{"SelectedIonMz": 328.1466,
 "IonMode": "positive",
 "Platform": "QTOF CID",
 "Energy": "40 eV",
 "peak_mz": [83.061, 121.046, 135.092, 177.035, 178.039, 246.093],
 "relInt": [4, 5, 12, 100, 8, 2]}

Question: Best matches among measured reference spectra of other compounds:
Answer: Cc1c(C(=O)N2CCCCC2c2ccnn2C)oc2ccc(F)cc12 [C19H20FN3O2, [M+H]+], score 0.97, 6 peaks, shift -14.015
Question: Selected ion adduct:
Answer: [M+H]+
Question: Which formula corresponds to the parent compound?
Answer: C18H18FN3O2
Question: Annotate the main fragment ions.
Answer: 177.035 C10H6FO2+, 121.046 C8H6F+, 83.061 C4H7N2+
Question: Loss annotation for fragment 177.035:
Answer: C8H13N3
Question: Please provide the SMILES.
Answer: Cc1ccc(F)c2oc(C(=O)N3CCCC3c3ccnn3C)cc12
